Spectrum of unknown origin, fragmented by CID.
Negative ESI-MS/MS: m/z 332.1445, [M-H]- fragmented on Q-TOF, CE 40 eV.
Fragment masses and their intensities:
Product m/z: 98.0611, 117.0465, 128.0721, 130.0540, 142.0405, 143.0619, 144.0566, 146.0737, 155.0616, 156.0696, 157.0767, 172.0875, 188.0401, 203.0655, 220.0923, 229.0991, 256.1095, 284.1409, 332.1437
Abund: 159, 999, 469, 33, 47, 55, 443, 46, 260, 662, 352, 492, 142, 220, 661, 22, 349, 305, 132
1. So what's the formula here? C17H23N3O2S
2. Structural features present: amide, thioether, benzene ring, imidazole
3. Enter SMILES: CSCCC(NC(=O)C1CCOCC1)c1nc2ccccc2[nH]1
